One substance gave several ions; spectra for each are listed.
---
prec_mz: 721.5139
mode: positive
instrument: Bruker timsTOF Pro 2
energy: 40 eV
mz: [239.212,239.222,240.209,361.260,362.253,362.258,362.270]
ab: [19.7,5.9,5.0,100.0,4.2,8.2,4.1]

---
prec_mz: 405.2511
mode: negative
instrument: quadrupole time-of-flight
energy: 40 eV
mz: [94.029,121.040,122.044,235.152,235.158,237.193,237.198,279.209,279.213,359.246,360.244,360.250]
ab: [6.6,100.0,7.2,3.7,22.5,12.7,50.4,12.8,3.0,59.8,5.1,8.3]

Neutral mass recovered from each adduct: 360.2533 from 721.5139 as [2M+H]+; 360.2529 from 405.2511 as [M+HCOO]-.
Question: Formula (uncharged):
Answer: C20H32N4O2
Question: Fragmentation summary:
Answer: from the [M+HCOO]- precursor, 359.246 C20H31N4O2-, 279.209 C16H27N2O2-, 237.198 C14H25N2O-, 235.158 C12H19N4O-, 121.040 C6H5N2O-
Question: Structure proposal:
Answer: CC1CN(C(=O)CCc2c[nH]cn2)CC1CNC(=O)CC1CCCCC1
Question: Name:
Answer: rac-2-cyclohexyl-N-{[(3R,4S)-1-[3-(1H-imidazol-4-yl)propanoyl]-4-methylpyrrolidin-3-yl]methyl}acetamide
